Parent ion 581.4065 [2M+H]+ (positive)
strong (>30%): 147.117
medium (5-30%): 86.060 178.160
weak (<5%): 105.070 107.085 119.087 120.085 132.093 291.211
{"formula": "C17H26N2O2", "rdbe": "6", "groups": "amide; secondary amine; benzene ring; morpholine", "smiles": "CN(Cc1ccc(C(C)(C)C)cc1)C(=O)C1COCCN1", "instrument": "Bruker timsTOF Pro 2", "collision_energy": "60 eV", "ccs": "243.8"}
